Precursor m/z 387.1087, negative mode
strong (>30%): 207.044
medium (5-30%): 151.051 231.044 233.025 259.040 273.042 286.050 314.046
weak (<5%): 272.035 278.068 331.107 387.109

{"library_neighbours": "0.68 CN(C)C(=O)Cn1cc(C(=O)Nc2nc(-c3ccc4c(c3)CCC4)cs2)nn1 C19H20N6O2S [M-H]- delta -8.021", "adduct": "[M-H]-", "formula": "C16H17ClN8O2", "precursor_ion": "C16H16ClN8O2-", "groups": "amide; benzene ring; aryl chloride", "smiles": "c1cc(NC(=O)c2cn(CC(=O)N(C)C)nn2)cc(Cl)c1-c1n[nH]c(C)n1", "instrument": "Bruker timsTOF Pro 2", "collision_energy": "20 eV", "ccs": "203.4"}
